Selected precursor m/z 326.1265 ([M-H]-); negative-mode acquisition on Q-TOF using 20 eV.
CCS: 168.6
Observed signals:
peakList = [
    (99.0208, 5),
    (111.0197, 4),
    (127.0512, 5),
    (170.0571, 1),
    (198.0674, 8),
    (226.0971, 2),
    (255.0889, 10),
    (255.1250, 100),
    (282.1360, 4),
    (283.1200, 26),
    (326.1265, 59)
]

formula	C16H17N5O3
smiles	O=C(CCC1NC(=O)NC1=O)NCc1ccc(-c2ccn[nH]2)cc1
name	3-(2,5-dioxoimidazolidin-4-yl)-N-{[4-(1H-pyrazol-5-yl)phenyl]methyl}propanamide
